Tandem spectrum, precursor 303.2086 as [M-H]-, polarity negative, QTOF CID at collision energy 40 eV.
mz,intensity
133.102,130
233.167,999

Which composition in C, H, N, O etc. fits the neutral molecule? C18H28N2O2. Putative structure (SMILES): CCCC(=O)NCC(=O)NC(C)c1ccc(CC(C)C)cc1.
